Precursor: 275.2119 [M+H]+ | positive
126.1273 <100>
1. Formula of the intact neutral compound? C17H26N2O
2. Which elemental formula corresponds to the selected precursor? C17H27N2O+
3. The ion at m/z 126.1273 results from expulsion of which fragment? C9H11NO
4. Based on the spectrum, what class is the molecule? Organic acids and derivatives > Carboxylic acids and derivatives > Amino acids, peptides, and analogues
5. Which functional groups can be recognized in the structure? amide, tertiary amine, benzene ring, piperidine
6. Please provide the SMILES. CCCN1CCCCC1C(=O)Nc1c(C)cccc1C
7. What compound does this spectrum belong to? Ropivacaine
8. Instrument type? Orbitrap ID-X
9. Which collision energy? 30% (normalized)
